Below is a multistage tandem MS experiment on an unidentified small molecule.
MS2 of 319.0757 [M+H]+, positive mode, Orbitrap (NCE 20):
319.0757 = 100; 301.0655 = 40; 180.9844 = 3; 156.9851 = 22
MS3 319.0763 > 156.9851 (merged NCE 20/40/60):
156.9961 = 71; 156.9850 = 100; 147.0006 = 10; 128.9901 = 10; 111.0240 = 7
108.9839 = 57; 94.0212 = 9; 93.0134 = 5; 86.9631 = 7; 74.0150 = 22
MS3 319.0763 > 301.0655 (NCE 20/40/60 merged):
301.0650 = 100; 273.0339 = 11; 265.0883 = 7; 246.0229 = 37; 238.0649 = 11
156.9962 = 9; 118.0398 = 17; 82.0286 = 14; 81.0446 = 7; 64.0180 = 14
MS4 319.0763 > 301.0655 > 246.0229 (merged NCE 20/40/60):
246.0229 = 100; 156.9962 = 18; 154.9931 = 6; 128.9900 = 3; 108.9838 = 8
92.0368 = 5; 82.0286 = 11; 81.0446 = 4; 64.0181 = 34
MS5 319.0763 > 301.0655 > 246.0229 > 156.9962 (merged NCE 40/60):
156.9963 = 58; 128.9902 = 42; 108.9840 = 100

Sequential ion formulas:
C15H13ClFN4O+ -(C8H10N4)-> C7H3ClFO+
C15H13ClFN4O+ -(H2O)-> C15H11ClFN4+ -(C3H5N)-> C12H6ClFN3+
State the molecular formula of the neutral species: C15H12ClFN4O. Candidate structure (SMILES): CCc1nc2c(NC(=O)c3ccc(F)c(Cl)c3)cccn2n1. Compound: 3-CHLORO-N-{2-ETHYL-[1,2,4]TRIAZOLO[1,5-A]PYRIDIN-8-YL}-4-FLUOROBENZAMIDE.
